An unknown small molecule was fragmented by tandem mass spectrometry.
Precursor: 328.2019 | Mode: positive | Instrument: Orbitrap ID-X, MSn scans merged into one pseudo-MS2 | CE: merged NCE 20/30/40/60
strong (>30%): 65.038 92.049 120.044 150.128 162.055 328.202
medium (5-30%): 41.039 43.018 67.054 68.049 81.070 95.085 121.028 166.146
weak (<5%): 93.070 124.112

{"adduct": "[M+H]+", "formula": "C19H25N3O2", "smiles": "CC(=O)Nc1ccc(C(=O)N2CC(N3CC4CCCC4C3)C2)cc1"}
